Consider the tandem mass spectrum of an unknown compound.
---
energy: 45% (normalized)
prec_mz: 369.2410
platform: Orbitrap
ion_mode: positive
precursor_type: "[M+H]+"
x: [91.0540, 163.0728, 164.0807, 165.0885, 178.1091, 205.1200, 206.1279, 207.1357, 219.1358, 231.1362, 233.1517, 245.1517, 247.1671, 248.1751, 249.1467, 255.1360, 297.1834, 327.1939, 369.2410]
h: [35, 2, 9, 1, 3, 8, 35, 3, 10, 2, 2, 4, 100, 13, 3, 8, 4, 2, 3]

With [M+H]+ as the ion type, we get M = 369.2410 - 1.0073 = 368.2337.
5 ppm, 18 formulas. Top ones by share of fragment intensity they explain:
C17H29FN6O2 +0.3 ppm, 92%
C22H31F3O +2.8 ppm, 99%
C20H28N6O +3.4 ppm, 100%
Candidates C20H28N6O and C22H31F3O share identical fragment coverage; final call C20H28N6O (+3.4 ppm, RDBE 10).
Which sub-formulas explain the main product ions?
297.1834 C16H21N6+, loss of C4H8O
255.1360 C13H15N6+, loss of C7H14O
247.1671 C12H19N6+, loss of C8H10O
245.1517 C12H17N6+, loss of C8H12O
219.1358 C10H15N6+, loss of C10H14O
205.1200 C9H13N6+, loss of C11H16O
91.0540 C7H7+, loss of C13H22N6O; benzyl/tropylium
The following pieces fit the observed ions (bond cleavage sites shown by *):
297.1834 *Nc1nc(N(C)Cc2ccccc2)c2ncn(C(C)C)c2n1
255.1360 *Nc1nc(N(C)Cc2ccccc2)c2ncn(*)c2n1
247.1671 *C(CC)Nc1nc(N(*)C)c2ncn(C(C)C)c2n1
245.1517 *C(CC)Nc1nc(N(*)C)c2ncn(C(C)C)c2n1
Chemotaxonomic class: Imidazopyrimidines / Purines and purine derivatives
Assigned: Aftin-4 / C20H28N6O / CCC(CO)Nc1nc(N(C)Cc2ccccc2)c2ncn(C(C)C)c2n1
